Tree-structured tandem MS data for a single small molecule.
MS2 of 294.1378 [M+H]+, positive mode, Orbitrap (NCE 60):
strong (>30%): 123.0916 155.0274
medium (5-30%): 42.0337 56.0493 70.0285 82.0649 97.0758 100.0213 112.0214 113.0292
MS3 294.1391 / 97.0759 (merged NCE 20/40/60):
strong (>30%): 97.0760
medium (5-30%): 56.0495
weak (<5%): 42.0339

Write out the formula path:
C13H20N5OS+, minus C8H11N3OS gives C5H9N2+
Formula	C13H19N5OS
Smiles	Cc1ncc(CNC(=O)NC(C)c2cnn(C)c2C)s1
